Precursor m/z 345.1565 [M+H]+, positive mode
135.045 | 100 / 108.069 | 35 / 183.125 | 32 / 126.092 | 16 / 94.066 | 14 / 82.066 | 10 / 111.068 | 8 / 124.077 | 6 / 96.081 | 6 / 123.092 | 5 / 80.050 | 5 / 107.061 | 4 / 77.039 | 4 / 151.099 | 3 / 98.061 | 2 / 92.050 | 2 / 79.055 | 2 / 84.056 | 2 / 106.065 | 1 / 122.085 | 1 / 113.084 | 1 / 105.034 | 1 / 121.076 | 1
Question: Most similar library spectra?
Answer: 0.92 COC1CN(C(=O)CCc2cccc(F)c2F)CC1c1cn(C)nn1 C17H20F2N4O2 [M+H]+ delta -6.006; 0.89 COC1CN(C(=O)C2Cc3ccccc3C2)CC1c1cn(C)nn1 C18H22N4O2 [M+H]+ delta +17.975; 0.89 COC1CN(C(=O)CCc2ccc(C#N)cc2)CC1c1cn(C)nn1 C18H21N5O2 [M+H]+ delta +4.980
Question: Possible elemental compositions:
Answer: C9H22ClFN8O3 (+1.4 ppm), C17H20N4O4 (+2.2 ppm), C14H27ClF2N2OS (-2.5 ppm), C13H22FN6O2P (-9.8 ppm); 60 CHNOPSFCl formulas within 10 ppm
Question: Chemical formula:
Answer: C17H20N4O4
Question: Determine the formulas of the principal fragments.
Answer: 183.125 C8H15N4O+; 135.045 C8H7O2+; 126.092 C7H12NO+; 108.069 C6H8N2+; 94.066 C6H8N+
Question: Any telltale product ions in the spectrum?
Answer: 135.045 = methylenedioxybenzyl or methoxybenzoyl; 77.039 = phenyl
Question: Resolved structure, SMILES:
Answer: COC1CN(C(=O)Cc2ccc3c(c2)OCO3)CC1c1cn(C)nn1
Question: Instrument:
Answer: Bruker timsTOF Pro 2
Question: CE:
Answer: 40 eV
Question: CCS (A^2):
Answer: 181.5
